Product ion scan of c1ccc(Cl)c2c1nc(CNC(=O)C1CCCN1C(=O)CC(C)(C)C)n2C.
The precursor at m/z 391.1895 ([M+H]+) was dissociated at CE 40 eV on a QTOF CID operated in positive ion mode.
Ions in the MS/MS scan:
70.0651:100[C4H8N+] 196.0639:37[C9H11ClN3+] 179.0374:23[C9H8ClN2+] 293.1161:14[C14H18ClN4O+] 168.1388:8[C10H18NO+] 99.0808:5[C6H11O+]
CCS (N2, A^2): 191.5
